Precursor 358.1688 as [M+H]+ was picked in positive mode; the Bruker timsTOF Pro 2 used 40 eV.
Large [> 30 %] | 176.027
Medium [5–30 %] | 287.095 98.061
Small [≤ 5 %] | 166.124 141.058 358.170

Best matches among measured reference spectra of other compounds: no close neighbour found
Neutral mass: 357.1608
Candidate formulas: C15H21F2N5O3 (+0.8 ppm), C20H24ClN3O (+2.1 ppm), C10H22ClF2N9O (+3.2 ppm), C13H21ClFN9 (+6.4 ppm), C21H19N5O (+7.2 ppm); 51 CHNOPSFCl formulas within 10 ppm
So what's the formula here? C20H24ClN3O
Determine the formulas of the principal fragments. 287.095 C16H16ClN2O+, 176.027 C10H7ClN+, 98.061 C5H8NO+
Enter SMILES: Clc1cc(CNC2CCC(C(=O)N3CCCC3)C2)c2ncccc2c1
